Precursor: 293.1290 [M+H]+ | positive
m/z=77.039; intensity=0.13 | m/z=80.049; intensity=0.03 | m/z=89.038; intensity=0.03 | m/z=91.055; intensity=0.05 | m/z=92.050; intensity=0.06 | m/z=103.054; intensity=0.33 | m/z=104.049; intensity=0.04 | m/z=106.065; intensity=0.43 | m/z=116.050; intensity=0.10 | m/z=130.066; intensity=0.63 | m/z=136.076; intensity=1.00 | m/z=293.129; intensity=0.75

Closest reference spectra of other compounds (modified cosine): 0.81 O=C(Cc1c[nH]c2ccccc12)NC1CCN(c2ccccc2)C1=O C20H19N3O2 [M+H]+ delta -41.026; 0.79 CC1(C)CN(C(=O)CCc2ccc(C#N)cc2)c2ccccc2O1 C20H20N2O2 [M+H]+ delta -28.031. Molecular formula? C18H16N2O2. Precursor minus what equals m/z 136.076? C10H7NO. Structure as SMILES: N#Cc1ccc(CCC(=O)N2CCOc3ccccc32)cc1. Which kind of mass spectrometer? Bruker timsTOF Pro 2. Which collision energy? 20/40/60 eV combined. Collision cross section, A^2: 170.4.
